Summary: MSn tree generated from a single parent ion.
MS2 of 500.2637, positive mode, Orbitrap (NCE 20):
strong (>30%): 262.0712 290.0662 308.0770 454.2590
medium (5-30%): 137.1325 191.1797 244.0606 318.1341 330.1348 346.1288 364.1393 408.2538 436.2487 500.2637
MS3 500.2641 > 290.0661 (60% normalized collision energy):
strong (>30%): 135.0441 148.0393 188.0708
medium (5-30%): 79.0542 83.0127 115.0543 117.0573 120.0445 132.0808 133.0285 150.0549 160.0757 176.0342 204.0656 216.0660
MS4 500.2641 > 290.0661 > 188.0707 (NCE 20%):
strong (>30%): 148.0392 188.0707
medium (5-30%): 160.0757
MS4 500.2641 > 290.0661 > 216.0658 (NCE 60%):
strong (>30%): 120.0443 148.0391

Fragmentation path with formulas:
C28H38NO7+ -(C14H26O)-> C14H12NO6+ -(C3H2O4)-> C11H10NO2+
C28H38NO7+ -(C14H26O)-> C14H12NO6+ -(C2H2O3)-> C12H10NO3+
1. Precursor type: [M+H]+
2. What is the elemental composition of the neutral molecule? C28H37NO7
3. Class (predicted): Amino acids, peptides, and analogues
4. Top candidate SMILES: CC(C)=CCCC(C)=CCCC(C)=CCc1c(O)cc2c(c1O)CN(C(CCC(=O)O)C(=O)O)C2=O
5. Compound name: 2-[5,7-dihydroxy-3-oxo-6-[(2E,6E)-3,7,11-trimethyldodeca-2,6,10-trienyl]-1H-isoindol-2-yl]pentanedioic acid
